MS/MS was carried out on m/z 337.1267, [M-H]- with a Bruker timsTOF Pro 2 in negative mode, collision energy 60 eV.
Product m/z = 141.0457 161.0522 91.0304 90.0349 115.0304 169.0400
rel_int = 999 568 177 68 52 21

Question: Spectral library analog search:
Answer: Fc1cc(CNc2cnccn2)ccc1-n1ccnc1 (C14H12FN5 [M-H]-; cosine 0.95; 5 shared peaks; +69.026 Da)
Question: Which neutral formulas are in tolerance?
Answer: C9H14F4N10 (+0.2 ppm), C15H21F3O5 (-0.4 ppm), C16H17F3N4O (-4.3 ppm), C10H22N6O5S (-9.6 ppm); 61 CHNOPSFCl formulas within 10 ppm
Question: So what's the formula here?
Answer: C16H17F3N4O
Question: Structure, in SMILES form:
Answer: O=C(NCc1ccc(-n2ccnc2)c(F)c1)N1CCCC1C(F)F
